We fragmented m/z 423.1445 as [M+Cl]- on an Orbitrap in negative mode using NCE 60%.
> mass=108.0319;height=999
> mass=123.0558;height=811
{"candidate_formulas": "C19H30ClFN2OS (-0.1 ppm), C19H24N4O5 (+1.1 ppm), C15H28F3N2O4P (+3.1 ppm), C12H27ClF2N8S (+3.9 ppm); 51 CHNOPSFCl formulas within 5 ppm", "formula": "C19H24N4O5", "fragments": "123.0558 C6H7N2O-", "smiles": "CCNC(=O)Nc1ccc(OCC(=O)NCc2cc(OC)cc(OC)c2)nc1", "name": "N-[(3,5-DIMETHOXYPHENYL)METHYL]-2-({5-[(ETHYLCARBAMOYL)AMINO]PYRIDIN-2-YL}OXY)ACETAMIDE"}
